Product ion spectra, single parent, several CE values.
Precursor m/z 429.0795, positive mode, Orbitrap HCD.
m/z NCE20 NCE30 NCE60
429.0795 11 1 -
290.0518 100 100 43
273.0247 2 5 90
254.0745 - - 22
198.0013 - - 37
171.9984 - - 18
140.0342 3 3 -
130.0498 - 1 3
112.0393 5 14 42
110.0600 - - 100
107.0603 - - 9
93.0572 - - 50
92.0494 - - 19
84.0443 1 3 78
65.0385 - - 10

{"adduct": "[M+H]+", "fragments": "290.0518 C14H13ClN3S+; 273.0247 C14H10ClN2S+; 254.0745 C14H12N3S+; 112.0393 C5H6NO2+; 93.0572 C6H7N+; 92.0494 C6H6N+; 84.0443 C4H6NO+", "formula": "C20H17ClN4O3S", "smiles": "Cc1c(Cl)ccc2sc(N(Cc3ccccn3)C(=O)CN3C(=O)CCC3=O)nc12"}
